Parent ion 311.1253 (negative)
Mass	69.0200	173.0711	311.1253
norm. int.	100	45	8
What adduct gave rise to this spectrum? [M-H]-. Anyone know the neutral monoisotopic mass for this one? 312.1335. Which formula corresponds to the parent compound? C15H16N6O2. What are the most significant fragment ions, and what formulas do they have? 69.0200 CHN4-. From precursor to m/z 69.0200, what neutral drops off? C14H14N2O2. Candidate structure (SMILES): Cc1cc(=O)[nH]c2cc(NC(=O)CCCn3cnnn3)ccc12. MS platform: Orbitrap ID-X. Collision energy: NCE 20%.
